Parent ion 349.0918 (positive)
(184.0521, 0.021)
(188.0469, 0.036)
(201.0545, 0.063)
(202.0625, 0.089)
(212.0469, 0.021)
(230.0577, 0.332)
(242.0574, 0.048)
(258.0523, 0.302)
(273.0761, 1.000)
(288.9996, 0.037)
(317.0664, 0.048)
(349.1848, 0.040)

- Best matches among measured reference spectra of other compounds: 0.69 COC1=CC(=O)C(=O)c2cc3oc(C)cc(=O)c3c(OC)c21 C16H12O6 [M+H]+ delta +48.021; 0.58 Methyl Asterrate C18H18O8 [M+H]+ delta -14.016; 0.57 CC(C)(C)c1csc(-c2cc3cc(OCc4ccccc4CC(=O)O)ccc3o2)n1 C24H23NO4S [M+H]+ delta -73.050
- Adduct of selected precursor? [M+H]+
- Which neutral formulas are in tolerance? C17H16O8 (0.0 ppm), C12H21N4O2PS2 (+0.5 ppm), C10H13F5N4O4 (-3.4 ppm), C12H25ClO5S2 (+3.8 ppm); 58 CHNOPSFCl formulas within 5 ppm
- So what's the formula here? C17H16O8
- Key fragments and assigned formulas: 317.0664 C16H13O7+, 273.0761 C15H13O5+, 258.0523 C14H10O5+, 242.0574 C14H10O4+, 230.0577 C13H10O4+
- Any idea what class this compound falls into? Benzene and substituted derivatives / Diphenylethers
- Molecular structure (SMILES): COC(=O)c1c(O)cc(C)cc1Oc1c(OC)cc(O)cc1C(=O)O
- Instrument: Orbitrap ID-X
- Which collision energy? merged NCE 20/30/60
